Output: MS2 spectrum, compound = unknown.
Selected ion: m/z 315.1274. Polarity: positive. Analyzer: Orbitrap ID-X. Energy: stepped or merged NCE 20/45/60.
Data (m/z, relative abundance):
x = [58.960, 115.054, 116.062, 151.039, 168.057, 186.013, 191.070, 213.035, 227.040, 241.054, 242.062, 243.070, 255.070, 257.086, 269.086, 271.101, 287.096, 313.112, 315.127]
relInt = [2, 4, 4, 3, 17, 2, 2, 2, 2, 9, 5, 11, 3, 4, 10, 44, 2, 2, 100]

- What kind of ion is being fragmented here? [M+H]+
- Give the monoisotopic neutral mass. 314.1201
- What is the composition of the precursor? C16H19N4OS+
- Which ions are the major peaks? 271.101 C14H15N4S+, 269.086 C14H13N4S+, 257.086 C13H13N4S+, 243.070 C12H11N4S+, 241.054 C12H9N4S+
- Write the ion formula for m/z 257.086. C13H13N4S+
- Seeing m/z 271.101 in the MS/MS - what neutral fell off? C2H4O
- Provide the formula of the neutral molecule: C16H18N4OS
- Calculate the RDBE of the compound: 10
- What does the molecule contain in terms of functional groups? nitrile, pyridine, morpholine, thiophene
- Title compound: 1-amino-5-(4-morpholinyl)-6,7,8,9-tetrahydrothieno[2,3-c]isoquinoline-2-carbonitrile
- Write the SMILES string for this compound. N#Cc1sc2nc(N3CCOCC3)c3c(c2c1N)CCCC3
